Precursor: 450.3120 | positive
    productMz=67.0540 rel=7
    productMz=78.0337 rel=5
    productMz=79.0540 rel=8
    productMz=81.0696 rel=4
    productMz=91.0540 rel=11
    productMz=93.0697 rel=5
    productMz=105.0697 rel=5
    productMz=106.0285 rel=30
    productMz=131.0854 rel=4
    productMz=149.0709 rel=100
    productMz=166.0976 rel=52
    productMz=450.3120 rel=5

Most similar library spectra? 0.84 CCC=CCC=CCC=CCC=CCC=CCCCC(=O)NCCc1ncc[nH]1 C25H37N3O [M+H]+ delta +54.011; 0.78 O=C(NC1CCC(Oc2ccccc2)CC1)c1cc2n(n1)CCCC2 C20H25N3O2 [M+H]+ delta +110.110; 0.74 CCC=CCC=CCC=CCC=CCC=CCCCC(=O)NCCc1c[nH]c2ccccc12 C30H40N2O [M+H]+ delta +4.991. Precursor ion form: [M+H]+. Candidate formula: C28H39N3O2. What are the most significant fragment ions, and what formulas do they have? 166.0976 C8H12N3O+; 149.0709 C8H9N2O+; 106.0285 C6H4NO+. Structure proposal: CCC=CCC=CCC=CCC=CCC=CCCCC(=O)NCCNC(=O)c1cccnc1. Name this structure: Nicodicosapent. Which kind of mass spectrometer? Orbitrap ID-X. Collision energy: NCE 20/30/60 merged.
